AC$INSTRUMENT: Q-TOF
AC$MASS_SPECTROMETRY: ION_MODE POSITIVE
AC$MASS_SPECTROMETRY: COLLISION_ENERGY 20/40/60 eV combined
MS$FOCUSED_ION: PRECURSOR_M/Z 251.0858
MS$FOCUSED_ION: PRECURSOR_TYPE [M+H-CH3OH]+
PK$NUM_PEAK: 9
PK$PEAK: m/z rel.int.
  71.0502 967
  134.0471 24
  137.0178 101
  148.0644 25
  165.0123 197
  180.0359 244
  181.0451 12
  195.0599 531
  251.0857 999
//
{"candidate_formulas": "C18H15FO2 (-3.1 ppm), C13H18N2O3S (+3.3 ppm), C9H17F2N4O2P (-3.5 ppm), C7H19N6O2PS (+6.9 ppm), C8H16F2N6OS (-9.6 ppm); 31 CHNOPSFCl formulas within 10 ppm", "formula": "C13H18N2O3S", "smiles": "COc1ccc2nc(SCCC(OC)OC)[nH]c2c1"}
